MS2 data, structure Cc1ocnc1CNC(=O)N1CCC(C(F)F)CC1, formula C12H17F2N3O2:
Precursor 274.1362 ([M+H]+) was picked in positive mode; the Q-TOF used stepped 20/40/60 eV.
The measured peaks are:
strong (>30%): 136.0942 96.0455 179.0998 162.0735 139.0511 274.1374
medium (5-30%): 100.0568 79.0557 99.0614 77.0397
weak (<5%): 120.0627 116.0881
